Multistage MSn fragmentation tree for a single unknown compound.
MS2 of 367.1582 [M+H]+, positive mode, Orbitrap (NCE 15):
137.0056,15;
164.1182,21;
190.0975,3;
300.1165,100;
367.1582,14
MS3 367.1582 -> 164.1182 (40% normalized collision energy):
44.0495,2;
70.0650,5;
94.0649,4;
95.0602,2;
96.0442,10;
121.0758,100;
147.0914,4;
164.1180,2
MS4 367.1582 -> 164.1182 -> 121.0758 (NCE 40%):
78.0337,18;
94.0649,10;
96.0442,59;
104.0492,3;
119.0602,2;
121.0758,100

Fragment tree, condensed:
C20H23N4OS+ -(C11H9NOS)-> C9H14N3+ -(C2H5N)-> C7H9N2+
1. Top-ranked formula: C20H22N4OS
2. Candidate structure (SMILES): C1CN(C(=O)CC(c2cccs2)n2cccc2)CCN1c1ccccn1
